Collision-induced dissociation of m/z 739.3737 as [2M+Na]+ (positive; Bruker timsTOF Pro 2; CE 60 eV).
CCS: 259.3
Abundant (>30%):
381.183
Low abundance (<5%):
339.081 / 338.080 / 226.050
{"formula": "C17H30N2O4S", "smiles": "O=C(NCCC1CCS(=O)(=O)CC1)N1CCOCC(C2CCC2)C1"}
